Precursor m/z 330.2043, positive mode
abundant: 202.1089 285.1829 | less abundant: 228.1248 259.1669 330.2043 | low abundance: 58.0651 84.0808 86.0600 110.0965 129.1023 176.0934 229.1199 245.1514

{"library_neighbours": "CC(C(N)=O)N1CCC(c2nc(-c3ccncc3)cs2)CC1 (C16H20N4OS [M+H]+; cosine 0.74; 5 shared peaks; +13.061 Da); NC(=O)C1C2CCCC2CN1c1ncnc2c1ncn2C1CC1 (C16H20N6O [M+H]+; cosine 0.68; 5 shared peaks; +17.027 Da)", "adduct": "[M+H]+", "formula": "C16H23N7O", "fragments": "285.1829 C15H21N6+, 228.1248 C12H14N5+, 202.1089 C10H12N5+", "smiles": "Cc1cc(-n2cccn2)nc(N2CCN(C(C)(C)C(N)=O)CC2)n1", "instrument": "Orbitrap ID-X", "collision_energy": "30% (normalized)"}
